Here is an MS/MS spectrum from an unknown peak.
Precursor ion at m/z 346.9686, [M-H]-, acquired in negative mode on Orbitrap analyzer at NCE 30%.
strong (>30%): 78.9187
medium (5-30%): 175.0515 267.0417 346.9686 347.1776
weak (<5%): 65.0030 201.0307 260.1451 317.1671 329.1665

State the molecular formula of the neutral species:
C14H9BrN2O4
SMILES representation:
CN1C(=O)c2ccc(NC(=O)c3ccc(Br)o3)cc2C1=O
